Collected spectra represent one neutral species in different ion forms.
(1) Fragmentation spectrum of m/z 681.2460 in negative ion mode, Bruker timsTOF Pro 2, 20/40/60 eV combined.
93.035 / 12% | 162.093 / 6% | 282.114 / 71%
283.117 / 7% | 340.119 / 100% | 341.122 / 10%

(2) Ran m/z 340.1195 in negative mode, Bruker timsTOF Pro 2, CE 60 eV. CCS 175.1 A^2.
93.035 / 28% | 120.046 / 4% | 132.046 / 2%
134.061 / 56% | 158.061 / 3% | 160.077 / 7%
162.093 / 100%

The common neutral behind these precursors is 341.1266 from 681.2460 as [2M-H]-; 341.1268 from 340.1195 as [M-H]-.
{"formula": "C19H19NO5", "fragments": "from the [2M-H]- precursor, 340.119 C19H18NO5-; 282.114 C17H16NO3-; 162.093 C10H12NO-; 93.035 C6H5O-", "smiles": "c1ccc(O)c2c1C(C)CCN2C(=O)c1ccc(OCC(=O)O)cc1"}
